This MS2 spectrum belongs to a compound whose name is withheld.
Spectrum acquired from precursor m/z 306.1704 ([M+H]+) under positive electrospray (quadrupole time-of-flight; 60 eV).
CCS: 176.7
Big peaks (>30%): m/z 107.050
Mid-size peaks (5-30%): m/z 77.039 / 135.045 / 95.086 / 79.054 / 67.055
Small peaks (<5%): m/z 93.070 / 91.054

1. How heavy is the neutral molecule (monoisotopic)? 305.1627
2. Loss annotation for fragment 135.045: C9H17NO2
3. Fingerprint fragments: 91.054 = benzyl/tropylium; 77.039 = phenyl
4. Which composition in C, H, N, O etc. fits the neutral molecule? C17H23NO4
5. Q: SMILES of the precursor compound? O(C)C(C(=O)NCc1ccc(C(=O)O)cc1)C1CCCCC1
